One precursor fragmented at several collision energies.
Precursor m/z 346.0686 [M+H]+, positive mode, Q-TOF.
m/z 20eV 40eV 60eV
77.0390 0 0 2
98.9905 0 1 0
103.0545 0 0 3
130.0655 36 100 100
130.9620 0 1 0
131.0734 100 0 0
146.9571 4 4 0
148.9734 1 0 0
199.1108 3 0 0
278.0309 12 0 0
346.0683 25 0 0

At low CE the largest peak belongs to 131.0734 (C9H9N+); by high CE, 130.0655 (C9H8N+) is largest.
1. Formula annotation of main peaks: 278.0309 C13H12NO2S2+, 131.0734 C9H9N+, 130.0655 C9H8N+
2. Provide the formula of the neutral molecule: C16H15N3O2S2
3. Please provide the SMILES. O=S(=O)(c1cccs1)N1CC(n2cccn2)Cc2ccccc21
